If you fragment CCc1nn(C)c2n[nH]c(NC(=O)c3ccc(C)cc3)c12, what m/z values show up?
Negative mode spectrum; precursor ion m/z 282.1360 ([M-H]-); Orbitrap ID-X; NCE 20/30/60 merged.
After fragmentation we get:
282.136 <100> (C15H16N5O-), 149.083 <93> (C7H9N4-), 134.059 <38> (C6H6N4-), 41.998 <14> (CNO-), 160.018 <6>
119.036 <5> (C5H3N4-), 120.056 <4> (C6H6N3-), 41.014 <4>, 65.014 <4>, 190.073 <3> (C8H8N5O-)
135.067 <3> (C6H7N4-)
